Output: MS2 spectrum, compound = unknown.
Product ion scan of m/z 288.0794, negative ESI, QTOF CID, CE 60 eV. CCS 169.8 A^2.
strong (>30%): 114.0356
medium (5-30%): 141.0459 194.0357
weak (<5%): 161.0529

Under [M-H]-, neutral M equals 288.0794 + 1.0073 = 289.0867 Da.
Formula: C14H12FN3O3, +1.4 ppm, RDBE 10 (one of 43 candidates at 10 ppm).
Observed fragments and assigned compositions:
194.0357 C11H4N3O-, loss of C3H7FO2
141.0459 C9H5N2-, loss of C5H6FNO3
Bond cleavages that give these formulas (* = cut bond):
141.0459 *c1ccc(-n2cccn2)c(*)c1
Taken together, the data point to O=C(NC1(C(=O)O)CC1)c1ccc(-n2cccn2)c(F)c1 (C14H12FN3O3).
